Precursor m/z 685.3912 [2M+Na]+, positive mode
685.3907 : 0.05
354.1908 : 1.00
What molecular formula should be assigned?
C17H25N5O2
IHD?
8
Instrument:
Bruker timsTOF Pro 2
CE:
20 eV
Collision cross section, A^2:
255.1
